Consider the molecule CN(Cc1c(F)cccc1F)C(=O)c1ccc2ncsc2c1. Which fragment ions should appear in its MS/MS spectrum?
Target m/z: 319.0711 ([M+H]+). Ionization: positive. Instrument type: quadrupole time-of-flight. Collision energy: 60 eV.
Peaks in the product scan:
strong (>30%): 127.0360 [C7H5F2+]
medium (5-30%): 101.0202 107.0296 [C7H4F+] 134.0064 [C7H4NS+]
weak (<5%): 77.0389 [C6H5+] 162.0031
